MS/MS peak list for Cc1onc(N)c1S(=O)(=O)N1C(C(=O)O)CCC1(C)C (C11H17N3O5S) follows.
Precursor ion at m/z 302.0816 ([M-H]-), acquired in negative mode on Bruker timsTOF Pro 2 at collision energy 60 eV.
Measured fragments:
mz, int
63.9618, 0.08
64.9703, 0.04
96.0320, 0.07
97.0401, 1.00
111.0191, 0.11
111.0219, 0.07
142.0856, 0.02
Ion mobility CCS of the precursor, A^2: 161.7
